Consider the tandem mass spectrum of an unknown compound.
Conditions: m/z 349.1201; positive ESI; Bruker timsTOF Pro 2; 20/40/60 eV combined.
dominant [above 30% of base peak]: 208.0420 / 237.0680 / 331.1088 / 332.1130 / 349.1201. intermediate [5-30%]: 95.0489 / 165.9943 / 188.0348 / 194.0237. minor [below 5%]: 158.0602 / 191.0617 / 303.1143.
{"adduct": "[M+H]+", "formula": "C15H19F3N2O2S", "smiles": "O=C(N1CCCC(c2nc(C(F)(F)F)cs2)C1)C1(O)CCCC1"}
